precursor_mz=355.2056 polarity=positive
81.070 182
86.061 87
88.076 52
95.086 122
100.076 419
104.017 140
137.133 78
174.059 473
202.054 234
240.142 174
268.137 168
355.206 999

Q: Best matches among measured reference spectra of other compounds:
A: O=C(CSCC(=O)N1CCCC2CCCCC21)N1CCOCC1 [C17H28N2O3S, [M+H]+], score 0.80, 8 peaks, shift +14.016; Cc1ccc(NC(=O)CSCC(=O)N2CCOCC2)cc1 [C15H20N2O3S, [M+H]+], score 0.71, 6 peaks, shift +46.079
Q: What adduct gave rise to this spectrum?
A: [M+H]+
Q: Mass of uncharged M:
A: 354.1977
Q: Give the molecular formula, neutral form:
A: C18H30N2O3S
Q: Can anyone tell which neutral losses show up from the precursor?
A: C4H9NO (morpholine) to 268.137
Q: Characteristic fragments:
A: 100.076 = methylene-morpholinium
Q: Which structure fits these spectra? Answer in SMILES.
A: O=C(CSCC(=O)N1CCOCC1)NC1CCC2CCCCC2C1
Q: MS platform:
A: Bruker timsTOF Pro 2
Q: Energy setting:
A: 20/40/60 eV combined
Q: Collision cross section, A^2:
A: 194.8
